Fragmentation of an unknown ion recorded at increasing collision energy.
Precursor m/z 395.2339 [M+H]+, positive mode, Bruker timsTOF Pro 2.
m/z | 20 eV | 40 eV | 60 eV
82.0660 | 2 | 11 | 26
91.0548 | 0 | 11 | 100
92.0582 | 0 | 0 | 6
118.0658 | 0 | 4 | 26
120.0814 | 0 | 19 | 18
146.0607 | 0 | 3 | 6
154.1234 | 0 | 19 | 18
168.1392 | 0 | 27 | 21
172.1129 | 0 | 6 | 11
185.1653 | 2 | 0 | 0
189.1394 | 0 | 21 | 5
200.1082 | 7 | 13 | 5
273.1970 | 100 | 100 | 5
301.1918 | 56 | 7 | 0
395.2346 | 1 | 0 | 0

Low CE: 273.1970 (C17H25N2O+) most intense. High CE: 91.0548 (C7H7+) most intense.
- what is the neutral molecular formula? C24H30N2O3
- Canonical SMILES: CCCCC(=O)NC1CCN(C(=O)C(Oc2ccccc2)c2ccccc2)CC1
- What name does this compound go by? N-[1-(2-phenoxy-2-phenylacetyl)piperidin-4-yl]pentanamide
